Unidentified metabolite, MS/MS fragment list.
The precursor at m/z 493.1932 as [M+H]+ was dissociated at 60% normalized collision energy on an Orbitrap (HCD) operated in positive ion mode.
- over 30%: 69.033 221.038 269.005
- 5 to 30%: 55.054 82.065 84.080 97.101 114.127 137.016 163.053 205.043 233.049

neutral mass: 492.1865
formula: C23H32N4O4S2
smiles: c1c(-c2noc(C3CC3)n2)sc(C)c1S(=O)(=O)N1CCC(C(=O)NC2CCC(C)CC2)CC1
